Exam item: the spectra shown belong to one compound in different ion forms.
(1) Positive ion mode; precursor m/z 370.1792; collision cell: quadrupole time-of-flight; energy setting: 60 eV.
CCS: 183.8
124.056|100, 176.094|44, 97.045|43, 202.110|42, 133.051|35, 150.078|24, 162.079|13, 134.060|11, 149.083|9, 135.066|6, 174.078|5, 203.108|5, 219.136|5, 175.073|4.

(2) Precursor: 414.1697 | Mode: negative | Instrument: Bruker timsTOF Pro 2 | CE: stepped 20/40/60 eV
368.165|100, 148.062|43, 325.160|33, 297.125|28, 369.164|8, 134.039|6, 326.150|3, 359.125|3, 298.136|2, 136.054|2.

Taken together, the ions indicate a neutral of 369.1719 from 370.1792 as [M+H]+; 369.1715 from 414.1697 as [M+HCOO]-.
Give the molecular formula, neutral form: C18H20FN7O. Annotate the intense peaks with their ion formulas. from the [M+HCOO]- precursor, 368.165 C18H19FN7O-; 325.160 C17H18FN6-; 148.062 C6H6N5-. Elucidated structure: Cn1ncc2c(N3CCN(C(C(N)=O)c4ccc(F)cc4)CC3)ncnc21.
